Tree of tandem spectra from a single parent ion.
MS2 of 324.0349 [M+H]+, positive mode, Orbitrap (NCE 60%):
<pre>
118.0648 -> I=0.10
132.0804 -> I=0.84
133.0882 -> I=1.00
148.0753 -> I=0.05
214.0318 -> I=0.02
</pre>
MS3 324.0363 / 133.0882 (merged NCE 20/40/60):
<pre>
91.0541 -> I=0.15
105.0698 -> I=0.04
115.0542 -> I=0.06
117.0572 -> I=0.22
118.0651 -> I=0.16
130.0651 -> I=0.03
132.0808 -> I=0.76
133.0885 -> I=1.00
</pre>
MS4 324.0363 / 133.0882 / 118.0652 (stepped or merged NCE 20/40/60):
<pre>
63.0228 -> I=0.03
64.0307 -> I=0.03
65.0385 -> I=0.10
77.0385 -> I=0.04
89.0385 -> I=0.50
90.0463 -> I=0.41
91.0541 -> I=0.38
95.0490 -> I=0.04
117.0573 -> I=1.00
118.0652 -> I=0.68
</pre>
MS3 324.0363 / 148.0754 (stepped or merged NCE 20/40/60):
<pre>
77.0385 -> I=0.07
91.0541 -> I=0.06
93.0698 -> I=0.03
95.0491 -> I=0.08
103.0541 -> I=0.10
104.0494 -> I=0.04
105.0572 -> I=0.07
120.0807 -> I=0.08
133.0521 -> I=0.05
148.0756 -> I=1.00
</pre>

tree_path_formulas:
C14H14NO4S2+, minus C5H3O4S2 gives C9H11N+, minus CH3 gives C8H8N+
{"formula": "C14H13NO4S2", "smiles": "O=C(O)c1sccc1S(=O)(=O)N1CCCc2ccccc21"}
